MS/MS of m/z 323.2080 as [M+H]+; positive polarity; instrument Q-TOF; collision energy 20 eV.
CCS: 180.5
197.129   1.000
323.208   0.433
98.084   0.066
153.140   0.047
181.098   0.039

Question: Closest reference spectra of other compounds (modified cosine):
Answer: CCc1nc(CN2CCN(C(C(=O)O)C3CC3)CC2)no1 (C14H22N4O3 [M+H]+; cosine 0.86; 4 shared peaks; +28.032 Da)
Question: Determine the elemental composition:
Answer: C16H26N4O3
Question: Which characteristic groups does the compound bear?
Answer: lactone, tertiary amine, piperazine
Question: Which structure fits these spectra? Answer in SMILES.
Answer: CC1CC(N2CCN(Cc3noc(C(C)(C)C)n3)CC2)C(=O)O1
